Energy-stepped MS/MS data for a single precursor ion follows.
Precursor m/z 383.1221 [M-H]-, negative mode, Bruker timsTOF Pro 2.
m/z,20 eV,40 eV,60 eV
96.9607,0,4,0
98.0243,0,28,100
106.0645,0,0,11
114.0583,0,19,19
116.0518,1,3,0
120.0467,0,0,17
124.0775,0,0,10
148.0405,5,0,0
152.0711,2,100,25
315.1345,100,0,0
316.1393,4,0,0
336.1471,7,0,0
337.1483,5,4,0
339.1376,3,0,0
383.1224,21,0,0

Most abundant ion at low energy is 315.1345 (C17H19N2O4-); at high energy it is 98.0243 (C4H4NO2-).
Q: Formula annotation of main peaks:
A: 315.1345 C17H19N2O4-; 120.0467 C7H6NO-; 114.0583 C5H8NO2-; 98.0243 C4H4NO2-
Q: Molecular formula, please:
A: C20H20N2O6
Q: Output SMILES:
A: COc1ccc(CNC(=O)CCN2C(=O)COc3ccccc32)cc1C(=O)O
